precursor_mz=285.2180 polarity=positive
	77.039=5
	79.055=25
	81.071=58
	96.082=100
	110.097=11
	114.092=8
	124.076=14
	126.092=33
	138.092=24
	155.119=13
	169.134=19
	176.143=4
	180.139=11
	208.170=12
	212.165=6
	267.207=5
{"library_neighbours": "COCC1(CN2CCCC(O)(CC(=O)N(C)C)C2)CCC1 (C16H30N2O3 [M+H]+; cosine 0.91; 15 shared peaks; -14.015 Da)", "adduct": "[M+H]+", "formula": "C15H28N2O3", "fragments": "126.092 C7H12NO+, 96.082 C6H10N+, 81.071 C6H9+", "smiles": "CNC(=O)CC1(O)CCCN(CC2(COC)CCC2)C1", "name": "2-(3-hydroxy-1-{[1-(methoxymethyl)cyclobutyl]methyl}piperidin-3-yl)-N-methylacetamide", "instrument": "Bruker timsTOF Pro 2", "collision_energy": "40 eV", "ccs": "164.2"}
